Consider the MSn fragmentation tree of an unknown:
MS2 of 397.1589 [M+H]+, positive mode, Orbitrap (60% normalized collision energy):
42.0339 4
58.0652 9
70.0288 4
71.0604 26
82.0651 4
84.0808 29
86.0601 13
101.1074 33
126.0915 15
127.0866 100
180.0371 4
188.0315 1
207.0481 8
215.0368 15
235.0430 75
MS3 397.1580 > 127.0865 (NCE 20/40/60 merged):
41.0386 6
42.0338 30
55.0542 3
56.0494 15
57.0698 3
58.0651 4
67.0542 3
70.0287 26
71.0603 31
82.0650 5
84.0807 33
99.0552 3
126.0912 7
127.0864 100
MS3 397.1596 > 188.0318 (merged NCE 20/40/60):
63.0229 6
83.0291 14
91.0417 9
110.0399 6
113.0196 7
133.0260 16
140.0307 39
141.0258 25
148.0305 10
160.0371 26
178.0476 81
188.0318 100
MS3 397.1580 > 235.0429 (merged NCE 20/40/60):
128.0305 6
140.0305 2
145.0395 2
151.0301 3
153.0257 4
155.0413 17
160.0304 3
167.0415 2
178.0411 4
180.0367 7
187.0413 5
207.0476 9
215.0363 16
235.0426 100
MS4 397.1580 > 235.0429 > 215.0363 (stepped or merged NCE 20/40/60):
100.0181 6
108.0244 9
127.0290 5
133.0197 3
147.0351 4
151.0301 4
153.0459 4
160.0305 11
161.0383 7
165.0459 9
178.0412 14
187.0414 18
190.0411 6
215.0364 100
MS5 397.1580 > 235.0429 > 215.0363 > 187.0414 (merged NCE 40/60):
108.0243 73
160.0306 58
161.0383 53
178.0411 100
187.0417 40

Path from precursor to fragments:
C17H20F3N6O2+ -(C11H9F3N4O)-> C6H11N2O+
C17H20F3N6O2+ -(C7H15FN2O)-> C10H5F2N4O+ -(FH)-> C10H4FN4O+ -(CO)-> C9H4FN4+
Formula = C17H19F3N6O2
Smiles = CC(=O)N1CCN(C(=O)Nc2ccn(-c3ncccc3C(F)(F)F)n2)C(C)C1
